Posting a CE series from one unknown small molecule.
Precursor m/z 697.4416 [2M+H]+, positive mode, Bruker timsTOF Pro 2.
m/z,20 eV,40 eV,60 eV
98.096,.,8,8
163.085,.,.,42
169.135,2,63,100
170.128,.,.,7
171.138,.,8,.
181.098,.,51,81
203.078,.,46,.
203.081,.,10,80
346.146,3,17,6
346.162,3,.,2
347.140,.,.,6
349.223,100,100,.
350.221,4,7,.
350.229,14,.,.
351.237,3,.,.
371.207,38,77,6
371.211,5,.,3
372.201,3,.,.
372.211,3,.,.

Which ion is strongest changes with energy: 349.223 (C18H29N4O3+) at the low end, 169.135 (C9H17N2O+) at the high end.
- Formula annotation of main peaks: 349.223 C18H29N4O3+, 203.081 C11H11N2O2+, 181.098 C9H13N2O2+, 169.135 C9H17N2O+, 163.085 C9H11N2O+
- Anyone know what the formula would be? C18H28N4O3
- Name: 4-[(ethylcarbamoyl)amino]cyclohexyl 3-methyl-5H,6H,7H,8H-imidazo[1,5-a]pyridine-1-carboxylate
- Write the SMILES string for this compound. C(C)NC(=O)NC1CCC(OC(=O)c2nc(C)n3c2CCCC3)CC1
